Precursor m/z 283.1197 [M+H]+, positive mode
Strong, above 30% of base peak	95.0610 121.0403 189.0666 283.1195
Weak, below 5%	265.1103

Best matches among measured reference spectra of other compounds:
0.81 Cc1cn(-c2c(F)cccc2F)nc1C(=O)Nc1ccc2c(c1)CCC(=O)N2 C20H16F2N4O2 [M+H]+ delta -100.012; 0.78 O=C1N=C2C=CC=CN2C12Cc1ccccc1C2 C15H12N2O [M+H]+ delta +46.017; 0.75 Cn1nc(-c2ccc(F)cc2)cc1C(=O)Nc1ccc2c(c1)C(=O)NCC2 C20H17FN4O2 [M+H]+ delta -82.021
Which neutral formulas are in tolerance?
C10H17F3N4S (-0.6 ppm), C15H14N4O2 (+2.7 ppm), C11H20ClFN2O3 (-7.9 ppm), C12H20F2O3S (+8.2 ppm); 26 CHNOPSFCl formulas within 10 ppm
What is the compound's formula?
C15H14N4O2
Any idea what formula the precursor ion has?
C15H15N4O2+
Exercise: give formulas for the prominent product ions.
189.0666 C10H9N2O2+; 121.0403 C6H5N2O+; 95.0610 C5H7N2+
Structural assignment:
O=C(Nc1cccnc1)C1(C(=O)Nc2cccnc2)CC1
MS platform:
Bruker timsTOF Pro 2
Which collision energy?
20 eV
Collision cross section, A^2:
174.1
